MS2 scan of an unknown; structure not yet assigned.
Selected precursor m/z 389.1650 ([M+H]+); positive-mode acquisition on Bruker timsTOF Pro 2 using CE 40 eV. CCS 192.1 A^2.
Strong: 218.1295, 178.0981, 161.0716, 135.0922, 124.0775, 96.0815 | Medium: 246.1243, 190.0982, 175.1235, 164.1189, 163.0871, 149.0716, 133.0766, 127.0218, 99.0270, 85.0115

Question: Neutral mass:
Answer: 388.1569
Question: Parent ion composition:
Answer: C19H25N4O3S+
Question: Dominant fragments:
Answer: 218.1295 C12H16N3O+; 178.0981 C9H12N3O+; 161.0716 C9H9N2O+; 135.0922 C8H11N2+; 96.0815 C6H10N+
Question: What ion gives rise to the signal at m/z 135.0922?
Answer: C8H11N2+
Question: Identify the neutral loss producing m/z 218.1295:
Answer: C7H9NO2S
Question: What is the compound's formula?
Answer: C19H24N4O3S
Question: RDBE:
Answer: 10
Question: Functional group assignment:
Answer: amide, lactam, alcohol, thiophene, pyrazole
Question: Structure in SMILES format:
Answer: Cc1c(C2C(C(=O)NC(CO)c3ccsc3)CC(=O)N2C2CC2)cnn1C
